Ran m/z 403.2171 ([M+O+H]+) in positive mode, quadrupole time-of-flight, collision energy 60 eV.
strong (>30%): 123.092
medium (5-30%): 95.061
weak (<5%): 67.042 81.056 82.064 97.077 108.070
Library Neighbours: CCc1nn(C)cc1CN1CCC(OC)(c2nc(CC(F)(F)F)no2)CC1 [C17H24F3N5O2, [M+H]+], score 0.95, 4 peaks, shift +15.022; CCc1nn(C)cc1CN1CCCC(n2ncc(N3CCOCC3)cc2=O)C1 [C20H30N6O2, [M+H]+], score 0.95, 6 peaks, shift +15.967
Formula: C21H30N4OS
Fragments: 123.092 C7H11N2+, 95.061 C5H7N2+, 82.064 C5H8N+
Groups: amide; tertiary amine; piperidine; thiophene; pyrazole
Smiles: CCc1nn(C)cc1CN1CCC2(CC1)CC2N(Cc1ccsc1)C(C)=O
